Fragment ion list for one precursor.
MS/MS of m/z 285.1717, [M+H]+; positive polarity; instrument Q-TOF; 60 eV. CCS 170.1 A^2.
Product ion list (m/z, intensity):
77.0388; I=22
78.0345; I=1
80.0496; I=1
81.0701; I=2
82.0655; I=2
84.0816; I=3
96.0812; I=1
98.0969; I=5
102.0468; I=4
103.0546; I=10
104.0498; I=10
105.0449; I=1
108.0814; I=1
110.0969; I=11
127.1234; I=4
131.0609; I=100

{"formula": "C16H20N4O", "smiles": "O=C(Cc1ccc2cn[nH]c2c1)N1CCCC2CNCC21", "name": "1-[(4aS,7aS)-octahydro-1H-pyrrolo[3,4-b]pyridin-1-yl]-2-(1H-indazol-6-yl)ethan-1-one"}
